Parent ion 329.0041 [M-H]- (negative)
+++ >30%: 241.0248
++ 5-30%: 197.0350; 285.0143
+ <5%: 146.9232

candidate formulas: C14H6N2O8 (-3.1 ppm), C11H14F3O2PS2 (-3.4 ppm), C8H11ClF4O7 (-4.7 ppm); 58 CHNOPSFCl formulas within 5 ppm
formula: C14H6N2O8
smiles: O=C(O)c1cc(C(=O)O)c2c(n1)C(=O)C(=O)c1cc(C(=O)O)[nH]c1-2
name: pyrroloquinoline quinone
main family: Theonellidae
instrument: Orbitrap ID-X
collision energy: NCE 20
